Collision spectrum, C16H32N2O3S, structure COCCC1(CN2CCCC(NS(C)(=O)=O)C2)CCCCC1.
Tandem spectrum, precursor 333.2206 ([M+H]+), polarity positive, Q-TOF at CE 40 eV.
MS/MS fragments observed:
67.055 / 15 C5H7+
77.039 / 2 C6H5+
79.054 / 13 C6H7+
81.070 / 100 C6H9+
84.081 / 30 C5H10N+
95.086 / 11 C7H11+
111.091 / 3 C6H11N2+
123.117 / 23 C9H15+
152.144 / 9 C10H18N+
179.085 / 15 C6H15N2O2S+
191.086 / 40
193.083 / 3
301.195 / 82 C15H29N2O2S+
303.193 / 7
333.221 / 8 C16H33N2O3S+
